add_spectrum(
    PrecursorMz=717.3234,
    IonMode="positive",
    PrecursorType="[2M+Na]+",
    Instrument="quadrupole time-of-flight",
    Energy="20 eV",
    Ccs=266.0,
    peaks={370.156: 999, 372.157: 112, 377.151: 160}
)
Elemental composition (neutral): C18H25N3O2S. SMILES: CCC(C)(C)NC(=O)C(C)S(=O)Cc1ccc(-n2cccn2)cc1. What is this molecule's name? N-(2-methylbutan-2-yl)-2-{[4-(1H-pyrazol-1-yl)phenyl]methanesulfinyl}propanamide.
